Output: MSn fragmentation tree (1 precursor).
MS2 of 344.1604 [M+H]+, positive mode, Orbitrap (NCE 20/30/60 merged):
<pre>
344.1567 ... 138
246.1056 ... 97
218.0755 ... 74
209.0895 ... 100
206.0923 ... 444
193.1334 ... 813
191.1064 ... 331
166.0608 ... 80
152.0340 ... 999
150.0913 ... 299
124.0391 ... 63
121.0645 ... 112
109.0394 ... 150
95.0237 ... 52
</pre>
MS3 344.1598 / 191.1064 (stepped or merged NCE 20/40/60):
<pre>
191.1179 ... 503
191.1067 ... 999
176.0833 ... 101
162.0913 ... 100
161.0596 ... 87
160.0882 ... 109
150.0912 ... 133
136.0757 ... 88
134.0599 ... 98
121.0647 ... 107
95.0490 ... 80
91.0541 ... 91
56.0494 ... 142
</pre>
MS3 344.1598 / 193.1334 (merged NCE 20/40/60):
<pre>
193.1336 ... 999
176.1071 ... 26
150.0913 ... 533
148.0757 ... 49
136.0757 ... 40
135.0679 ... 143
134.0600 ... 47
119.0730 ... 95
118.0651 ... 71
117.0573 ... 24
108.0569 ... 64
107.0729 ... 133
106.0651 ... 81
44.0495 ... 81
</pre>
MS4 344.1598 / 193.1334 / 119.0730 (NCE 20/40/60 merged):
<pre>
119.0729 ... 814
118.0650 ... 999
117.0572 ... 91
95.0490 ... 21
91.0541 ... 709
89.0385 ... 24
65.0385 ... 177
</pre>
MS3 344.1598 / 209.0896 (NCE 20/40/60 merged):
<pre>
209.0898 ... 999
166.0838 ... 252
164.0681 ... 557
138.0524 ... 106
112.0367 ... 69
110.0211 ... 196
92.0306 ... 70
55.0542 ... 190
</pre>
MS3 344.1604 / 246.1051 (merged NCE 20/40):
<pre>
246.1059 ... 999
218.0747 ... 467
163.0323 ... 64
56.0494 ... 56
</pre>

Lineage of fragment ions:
C18H22N3O4+, minus C7H5NO3 gives C11H17N2O+, minus C3H8NO gives C8H9N+
Q: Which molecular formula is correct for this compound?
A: C18H21N3O4
Q: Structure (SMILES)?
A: COc1cccc(N2CCN(C(=O)c3c[nH]c(=O)cc3OC)CC2)c1
